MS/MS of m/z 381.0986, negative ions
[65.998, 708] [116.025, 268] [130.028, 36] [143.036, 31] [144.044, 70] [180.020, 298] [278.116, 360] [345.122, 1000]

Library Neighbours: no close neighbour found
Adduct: [M+Cl]-
Formula: C16H19ClN6O
Rdbe: 10
Groups: amide; nitrile; piperidine; pyrimidine; aryl chloride
Smiles: CN(c1nc(Cl)nc2[nH]ccc12)C1CN(C(=O)CC#N)CCC1C
Instrument: Orbitrap ID-X, MSn scans merged into one pseudo-MS2
Collision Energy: merged NCE 15/20/40/60
